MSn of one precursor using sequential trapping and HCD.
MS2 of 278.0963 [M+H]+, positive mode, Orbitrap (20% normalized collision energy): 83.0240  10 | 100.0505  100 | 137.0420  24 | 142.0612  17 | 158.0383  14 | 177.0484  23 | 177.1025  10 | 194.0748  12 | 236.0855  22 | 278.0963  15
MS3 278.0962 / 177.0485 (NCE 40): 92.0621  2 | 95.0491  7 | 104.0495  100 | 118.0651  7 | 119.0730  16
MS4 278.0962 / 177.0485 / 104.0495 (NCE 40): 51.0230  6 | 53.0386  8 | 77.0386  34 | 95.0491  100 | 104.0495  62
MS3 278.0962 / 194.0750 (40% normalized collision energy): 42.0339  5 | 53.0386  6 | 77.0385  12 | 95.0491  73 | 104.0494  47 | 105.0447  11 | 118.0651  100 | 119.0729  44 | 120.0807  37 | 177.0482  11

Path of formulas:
C13H16N3O2S+, minus C4H7NO2 gives C9H9N2S+
C13H16N3O2S+, minus C4H4O2 gives C9H12N3S+
FORMULA: C13H15N3O2S
CLASS: Benzene and substituted derivatives
SMILES: CC(=O)NC1=NN(C(C)=O)C(C)(c2ccccc2)S1
